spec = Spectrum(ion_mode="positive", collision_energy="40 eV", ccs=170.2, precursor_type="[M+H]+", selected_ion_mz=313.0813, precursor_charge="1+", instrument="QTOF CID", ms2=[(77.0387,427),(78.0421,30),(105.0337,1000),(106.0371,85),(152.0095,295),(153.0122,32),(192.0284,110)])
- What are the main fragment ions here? 192.0284 C10H7FNS+, 105.0337 C7H5O+, 77.0387 C6H5+
- Determine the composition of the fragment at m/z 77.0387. C6H5+
- Precursor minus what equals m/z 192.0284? C7H7NO
- Formula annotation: C17H13FN2OS
- Functional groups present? amide, benzene ring, thiazole, aryl fluoride
- Resolved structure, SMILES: O=C(NCc1nc(-c2ccccc2F)cs1)c1ccccc1
